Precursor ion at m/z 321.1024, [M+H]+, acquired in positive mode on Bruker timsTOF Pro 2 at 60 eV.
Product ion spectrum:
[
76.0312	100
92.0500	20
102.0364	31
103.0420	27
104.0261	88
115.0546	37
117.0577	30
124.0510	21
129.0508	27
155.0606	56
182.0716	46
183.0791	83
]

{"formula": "C14H16N4O3S", "smiles": "C1CC1NS(=O)(=O)c1cccc(C(=O)Nc2n[nH]cc2C)c1"}
